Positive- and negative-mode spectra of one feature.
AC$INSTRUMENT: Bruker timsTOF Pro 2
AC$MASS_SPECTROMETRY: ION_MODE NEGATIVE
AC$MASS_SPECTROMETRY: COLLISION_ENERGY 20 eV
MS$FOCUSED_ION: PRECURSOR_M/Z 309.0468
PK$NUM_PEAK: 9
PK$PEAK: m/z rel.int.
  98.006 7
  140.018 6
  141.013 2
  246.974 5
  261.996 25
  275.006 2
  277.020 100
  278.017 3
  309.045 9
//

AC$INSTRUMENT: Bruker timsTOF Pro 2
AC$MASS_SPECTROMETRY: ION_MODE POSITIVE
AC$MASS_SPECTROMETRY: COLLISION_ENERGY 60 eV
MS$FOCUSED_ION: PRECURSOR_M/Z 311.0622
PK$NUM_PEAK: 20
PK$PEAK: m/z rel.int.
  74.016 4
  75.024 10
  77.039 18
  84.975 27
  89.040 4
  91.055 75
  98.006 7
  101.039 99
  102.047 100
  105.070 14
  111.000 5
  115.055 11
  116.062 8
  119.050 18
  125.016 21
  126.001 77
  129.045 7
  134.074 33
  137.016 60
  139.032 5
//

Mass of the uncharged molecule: 310.0541 from 309.0468 as [M-H]-; 310.0549 from 311.0622 as [M+H]+.
Question: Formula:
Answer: C14H15ClN2O2S
Question: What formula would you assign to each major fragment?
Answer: from the [M-H]- precursor, 277.020 C13H10ClN2OS-, 261.996 C12H7ClN2OS-, 246.974 C11H4ClN2OS-, 140.018 C6H6NOS-, 98.006 C4H4NS-
Question: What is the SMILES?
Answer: c1(C(=O)NC(COC)c2ccc(Cl)cc2)csnc1C
